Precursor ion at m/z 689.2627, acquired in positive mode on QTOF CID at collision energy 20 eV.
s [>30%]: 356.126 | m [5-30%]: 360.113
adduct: [2M+Na]+
neutral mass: 333.1365
formula: C21H19NO3
fragments: 356.126 C21H19NNaO3+
